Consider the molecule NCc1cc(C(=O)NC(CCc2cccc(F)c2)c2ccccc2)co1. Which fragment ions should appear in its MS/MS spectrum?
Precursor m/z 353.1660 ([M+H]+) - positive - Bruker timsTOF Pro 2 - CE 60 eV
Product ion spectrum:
* 91.0551 1.00
* 109.0456 0.43 C7H6F+
* 117.0706 0.27
* 135.0610 0.19 C9H8F+
* 115.0549 0.19
* 133.0453 0.05 C9H6F+
* 83.0299 0.04
* 107.0134 0.02 C6H3O2+
* 124.0401 0.02 C6H6NO2+
* 97.0290 0.02 C5H5O2+
CCS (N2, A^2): 180.0
